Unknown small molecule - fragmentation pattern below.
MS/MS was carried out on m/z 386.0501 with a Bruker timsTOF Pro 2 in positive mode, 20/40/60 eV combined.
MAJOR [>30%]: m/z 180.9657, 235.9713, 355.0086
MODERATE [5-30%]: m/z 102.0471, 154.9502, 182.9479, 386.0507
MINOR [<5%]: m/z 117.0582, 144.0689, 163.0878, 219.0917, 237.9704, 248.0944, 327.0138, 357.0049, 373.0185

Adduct [M+H]+ -> M = 386.0501 - 1.0073 = 385.0428 Da
The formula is C18H16BrN3O2 (+0.6 ppm, RDBE 12).
Breaking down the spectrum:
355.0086 C17H12BrN2O2+, loss of methylamine (CH5N)
327.0138 C16H12BrN2O+, loss of C2H5NO
235.9713 C10H7BrNO+, loss of C8H10N2O
154.9502 C6H4Br+, loss of C12H13N3O2
Substructures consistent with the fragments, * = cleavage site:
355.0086 *C(=O)c1cccc(NCc2ncc(-c3cccc(Br)c3)o2)c1
327.0138 *c1cccc(NCc2ncc(-c3cccc(Br)c3)o2)c1
235.9713 *Cc1ncc(-c2cccc(Br)c2)o1
154.9502 *c1cccc(Br)c1
With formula C18H16BrN3O2, the structure that explains the spectrum is CNC(=O)c1cccc(NCc2ncc(-c3cccc(Br)c3)o2)c1.
